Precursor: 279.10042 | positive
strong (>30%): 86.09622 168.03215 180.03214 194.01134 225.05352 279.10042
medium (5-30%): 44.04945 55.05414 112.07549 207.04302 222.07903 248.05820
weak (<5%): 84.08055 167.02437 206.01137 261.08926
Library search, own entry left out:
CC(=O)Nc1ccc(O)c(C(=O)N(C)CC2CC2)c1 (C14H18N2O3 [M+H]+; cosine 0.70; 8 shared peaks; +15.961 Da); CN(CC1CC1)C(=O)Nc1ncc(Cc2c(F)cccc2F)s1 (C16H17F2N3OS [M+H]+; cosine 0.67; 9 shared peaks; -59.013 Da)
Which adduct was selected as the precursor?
[M+H]+
Theoretical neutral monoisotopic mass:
278.0934
Q: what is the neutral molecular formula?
C13H15ClN4O
Ring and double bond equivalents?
8
What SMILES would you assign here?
O=C(Nc1ccc(Cl)c2cn[nH]c12)N(C)CC1CC1
Instrument:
Orbitrap ID-X
Collision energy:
NCE 20%
